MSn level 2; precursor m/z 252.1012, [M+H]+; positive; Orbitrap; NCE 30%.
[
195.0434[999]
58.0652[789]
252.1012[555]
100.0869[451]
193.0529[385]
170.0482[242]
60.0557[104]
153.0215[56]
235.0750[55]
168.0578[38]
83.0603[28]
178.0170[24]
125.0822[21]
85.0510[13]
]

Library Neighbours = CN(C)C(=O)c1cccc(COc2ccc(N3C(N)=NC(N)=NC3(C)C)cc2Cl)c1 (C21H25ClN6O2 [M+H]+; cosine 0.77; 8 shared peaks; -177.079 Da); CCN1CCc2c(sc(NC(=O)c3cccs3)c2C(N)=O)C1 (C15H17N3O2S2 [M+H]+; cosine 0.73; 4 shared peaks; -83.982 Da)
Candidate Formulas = C11H14ClN5 (+0.6 ppm), C16H13NO2 (-2.8 ppm), C7H15FN5O2P (-3.2 ppm); 9 CHNOPSFCl formulas within 5 ppm
Formula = C11H14ClN5
Class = Organoheterocyclic compounds > Triazines > Aminotriazines
Smiles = c1(Cl)ccc(N2C(N)=NC(N)=NC2(C)C)cc1
Name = Cycloguanil
